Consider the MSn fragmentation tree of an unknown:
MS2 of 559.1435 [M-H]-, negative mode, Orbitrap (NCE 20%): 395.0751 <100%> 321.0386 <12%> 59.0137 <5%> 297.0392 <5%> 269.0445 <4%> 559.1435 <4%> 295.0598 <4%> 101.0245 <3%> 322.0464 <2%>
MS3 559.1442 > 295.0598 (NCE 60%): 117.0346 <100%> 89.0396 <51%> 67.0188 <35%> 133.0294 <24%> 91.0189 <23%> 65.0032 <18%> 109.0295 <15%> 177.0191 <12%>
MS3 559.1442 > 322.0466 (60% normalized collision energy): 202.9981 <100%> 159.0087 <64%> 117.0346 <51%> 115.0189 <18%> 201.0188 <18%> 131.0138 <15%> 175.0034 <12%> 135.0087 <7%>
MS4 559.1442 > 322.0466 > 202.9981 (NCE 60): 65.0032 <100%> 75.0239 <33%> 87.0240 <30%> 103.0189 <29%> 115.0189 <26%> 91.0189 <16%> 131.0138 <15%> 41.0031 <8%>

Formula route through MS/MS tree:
C27H27O13- -(C10H16O8)-> C17H11O5-
C27H27O13- -(C9H17O7)-> C18H10O6- -(C8H7O)-> C10H3O5-
1. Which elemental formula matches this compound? C27H28O13
2. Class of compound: Flavonoids / Flavonoid glycosides
3. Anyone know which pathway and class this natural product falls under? Shikimates and Phenylpropanoids > Flavonoids
4. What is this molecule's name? Apimaysin
5. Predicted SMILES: OC1C(=O)C(C)OC(c2c(O)cc3oc(-c4ccc(O)cc4)cc(=O)c3c2O)C1OC1OC(C)C(O)C(O)C1O
6. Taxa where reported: Zea mays
